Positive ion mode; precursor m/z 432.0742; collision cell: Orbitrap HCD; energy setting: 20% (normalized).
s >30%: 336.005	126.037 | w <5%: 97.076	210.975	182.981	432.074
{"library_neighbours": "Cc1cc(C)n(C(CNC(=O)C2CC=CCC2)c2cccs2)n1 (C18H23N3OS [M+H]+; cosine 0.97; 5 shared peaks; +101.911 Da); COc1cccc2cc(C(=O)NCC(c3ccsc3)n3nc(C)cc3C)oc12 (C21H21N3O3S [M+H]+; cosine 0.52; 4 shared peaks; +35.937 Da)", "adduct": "[M+H]+", "formula": "C20H22BrN3OS", "smiles": "Cc1cc(C)n(C(CNC(=O)CCc2ccccc2Br)c2cccs2)n1"}
